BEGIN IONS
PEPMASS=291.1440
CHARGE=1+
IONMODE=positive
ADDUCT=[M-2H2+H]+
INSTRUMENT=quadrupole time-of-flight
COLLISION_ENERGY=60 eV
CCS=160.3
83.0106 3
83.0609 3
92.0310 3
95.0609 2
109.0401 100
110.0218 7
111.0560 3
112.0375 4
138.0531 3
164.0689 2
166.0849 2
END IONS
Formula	C14H22N4O3
Fragments	112.0375 C5H6NO2+; 110.0218 C5H4NO2+; 109.0401 C5H5N2O+
Smiles	Cc1noc(CCCC(=O)NC2CCC(=O)NC2(C)C)n1
